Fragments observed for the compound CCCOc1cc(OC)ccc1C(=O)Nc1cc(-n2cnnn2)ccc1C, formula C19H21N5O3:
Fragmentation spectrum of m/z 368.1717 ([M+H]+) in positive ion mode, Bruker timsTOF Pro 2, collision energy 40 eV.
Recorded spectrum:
strong (>30%): 151.040 [C8H7O3+]
medium (5-30%): 107.074 [C7H9N+] 137.061 [C8H9O2+] 148.088 165.092 [C10H13O2+]
weak (<5%): 95.050 [C6H7O+] 123.045 [C7H7O2+] 133.064 [C9H9O+] 175.076 [C11H11O2+] 193.087 [C11H13O3+]
Ion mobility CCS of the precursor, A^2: 270.2
